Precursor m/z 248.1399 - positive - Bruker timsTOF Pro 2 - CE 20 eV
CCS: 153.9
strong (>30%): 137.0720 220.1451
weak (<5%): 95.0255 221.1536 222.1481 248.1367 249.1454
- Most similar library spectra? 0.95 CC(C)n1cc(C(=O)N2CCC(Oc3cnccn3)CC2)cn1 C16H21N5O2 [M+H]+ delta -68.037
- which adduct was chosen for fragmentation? [M+H-CH3OH]+
- Formula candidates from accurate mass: C14H21N3O3 (+2.0 ppm), C11H22FN3O4 (-2.1 ppm), C12H23F2N3S (+2.7 ppm), C12H26NO4P (-4.0 ppm), C12H18FN7 (-6.9 ppm); 10 CHNOPSFCl formulas within 10 ppm
- State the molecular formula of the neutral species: C14H21N3O3
- Can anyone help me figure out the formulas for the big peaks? 220.1451 C12H18N3O+; 137.0720 C7H9N2O+
- Does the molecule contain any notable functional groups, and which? ester; amide; methoxy; piperidine; pyrazole
- Suggested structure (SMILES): COC(=O)C1CCCCN1C(=O)c1ccn(C(C)C)n1
